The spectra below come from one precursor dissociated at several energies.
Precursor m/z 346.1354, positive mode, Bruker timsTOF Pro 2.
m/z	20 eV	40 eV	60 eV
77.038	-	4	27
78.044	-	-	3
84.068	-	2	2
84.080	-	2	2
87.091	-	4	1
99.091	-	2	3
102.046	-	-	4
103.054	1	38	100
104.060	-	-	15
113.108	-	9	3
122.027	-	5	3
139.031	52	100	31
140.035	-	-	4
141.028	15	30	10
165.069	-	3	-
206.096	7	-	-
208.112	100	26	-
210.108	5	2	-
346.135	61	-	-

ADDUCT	[M+H]+
FRAGMENTS	139.031 C8H8Cl+; 103.054 C8H7+; 77.038 C6H5+
FORMULA	C15H24ClN3O2S
SMILES	C1CN(CCNS(C)(=O)=O)CCN1C(C)c1ccc(Cl)cc1
